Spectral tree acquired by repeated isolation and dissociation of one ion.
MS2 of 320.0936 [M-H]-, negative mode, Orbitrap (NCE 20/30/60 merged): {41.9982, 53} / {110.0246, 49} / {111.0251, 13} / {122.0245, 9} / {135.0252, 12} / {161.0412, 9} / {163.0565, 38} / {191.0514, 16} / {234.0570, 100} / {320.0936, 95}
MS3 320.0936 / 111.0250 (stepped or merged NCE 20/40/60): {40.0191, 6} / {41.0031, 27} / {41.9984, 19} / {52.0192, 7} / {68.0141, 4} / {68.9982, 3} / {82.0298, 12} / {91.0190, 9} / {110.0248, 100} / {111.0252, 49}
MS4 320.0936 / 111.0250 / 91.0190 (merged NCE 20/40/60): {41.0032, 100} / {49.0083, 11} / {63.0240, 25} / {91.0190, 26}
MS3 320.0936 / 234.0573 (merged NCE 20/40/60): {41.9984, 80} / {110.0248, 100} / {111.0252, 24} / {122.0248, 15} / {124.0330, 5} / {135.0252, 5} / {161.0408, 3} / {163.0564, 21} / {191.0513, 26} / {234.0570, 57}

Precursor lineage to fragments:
C16H15FNO5-, minus C10H11NO4 gives C6H4FO-, minus FH gives C6H3O-
C16H15FNO5-, minus C4H6O2 gives C12H9FNO3-
Q: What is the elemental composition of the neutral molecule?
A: C16H16FNO5
Q: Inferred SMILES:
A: CC(CC(=O)O)NC(=O)c1ccc(COc2ccc(F)cc2)o1
